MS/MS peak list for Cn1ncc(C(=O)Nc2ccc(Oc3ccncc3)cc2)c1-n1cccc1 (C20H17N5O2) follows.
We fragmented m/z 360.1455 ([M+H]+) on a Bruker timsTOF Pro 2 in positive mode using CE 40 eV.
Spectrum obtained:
30-100%: [360.1463; 174.0667; 213.0663; 187.0870]
5-30%: [96.0445; 186.0795; 188.0712; 79.0420]
Collision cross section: 198.2
